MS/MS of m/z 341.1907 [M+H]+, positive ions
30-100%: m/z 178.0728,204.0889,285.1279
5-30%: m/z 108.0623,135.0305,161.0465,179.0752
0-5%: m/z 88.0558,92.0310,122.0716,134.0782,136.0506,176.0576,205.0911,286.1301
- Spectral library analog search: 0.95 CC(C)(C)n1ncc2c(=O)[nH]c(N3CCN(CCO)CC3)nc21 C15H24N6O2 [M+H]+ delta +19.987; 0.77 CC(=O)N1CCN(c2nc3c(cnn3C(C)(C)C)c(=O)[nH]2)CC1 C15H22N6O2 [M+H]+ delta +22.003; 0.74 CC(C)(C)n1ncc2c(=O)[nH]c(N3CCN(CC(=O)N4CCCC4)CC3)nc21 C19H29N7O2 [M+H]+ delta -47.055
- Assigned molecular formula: C15H22F2N6O
- What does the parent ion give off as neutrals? C4H8 (butene) to 285.1279
- Please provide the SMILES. n1cc2c(=O)[nH]c(N3CCN(CC(F)F)CC3)nc2n1C(C)(C)C
- Instrument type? Bruker timsTOF Pro 2
- CE: 40 eV
- CCS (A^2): 182.1
